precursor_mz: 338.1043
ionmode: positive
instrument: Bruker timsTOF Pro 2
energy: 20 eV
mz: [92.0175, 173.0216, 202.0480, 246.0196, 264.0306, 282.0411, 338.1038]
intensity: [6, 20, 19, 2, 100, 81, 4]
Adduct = [M+H]+
Neutral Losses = C4H8 (butene) to 282.0411
Formula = C14H18F3NO3S
Rdbe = 5
Smiles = c1(C(=O)NCCS(=O)(=O)C(C)(C)C)cccc(C(F)(F)F)c1
Name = N-[2-(2-methylpropane-2-sulfonyl)ethyl]-3-(trifluoromethyl)benzamide
